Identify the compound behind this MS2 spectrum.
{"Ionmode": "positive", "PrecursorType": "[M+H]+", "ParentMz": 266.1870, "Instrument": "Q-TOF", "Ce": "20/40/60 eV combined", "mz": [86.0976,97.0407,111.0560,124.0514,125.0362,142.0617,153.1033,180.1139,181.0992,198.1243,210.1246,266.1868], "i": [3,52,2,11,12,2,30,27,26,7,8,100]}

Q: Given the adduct [M+H]+, what is the neutral mass? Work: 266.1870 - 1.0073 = 265.1797 Da.
Searched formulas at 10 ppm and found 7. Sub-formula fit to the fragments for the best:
C11H24FN3O3 -1.7 ppm, 52%
C14H23N3O2 +2.6 ppm, 100%
C12H28NO3P -3.6 ppm, 88%
The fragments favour C14H23N3O2 (+2.6 ppm; RDBE 5).
Interpreting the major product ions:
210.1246 C10H16N3O2+, loss of butene (C4H8)
198.1243 C9H16N3O2+, loss of C5H8
180.1139 C9H14N3O+, loss of C5H10O
153.1033 C8H13N2O+, loss of C6H11NO
125.0362 C5H5N2O2+, loss of C9H19N
124.0514 C5H6N3O+, loss of C9H18O
97.0407 C4H5N2O+, loss of C10H19NO
For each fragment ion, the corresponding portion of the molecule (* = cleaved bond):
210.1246 *n1[nH]c(CC(=O)NC2CCCC2)cc1=O
198.1243 *NC(=O)Cc1cc(=O)n(CC(C)C)[nH]1
153.1033 *Cc1cc(=O)n(CC(C)C)[nH]1
125.0362 *C(=O)Cc1cc(=O)n(*)[nH]1
Annotated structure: N-cyclopentyl-2-[1-(2-methylpropyl)-5-oxo-2,5-dihydro-1H-pyrazol-3-yl]acetamide (C14H23N3O2), C(C(C)C)n1[nH]c(CC(=O)NC2CCCC2)cc1=O
